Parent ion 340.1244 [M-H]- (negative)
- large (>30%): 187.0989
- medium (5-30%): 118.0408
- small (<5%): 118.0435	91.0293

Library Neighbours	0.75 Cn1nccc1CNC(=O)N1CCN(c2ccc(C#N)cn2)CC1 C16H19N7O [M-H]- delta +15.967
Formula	C17H19N5OS
Fragments	187.0989 C10H11N4-, 118.0408 C6H4N3-
Groups	nitrile; urea; pyridine; piperazine; thiophene
Smiles	Cc1ccsc1CNC(=O)N1CCN(c2cc(C#N)ccn2)CC1
Instrument	Bruker timsTOF Pro 2
Collision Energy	stepped 20/40/60 eV
Ccs	189.3
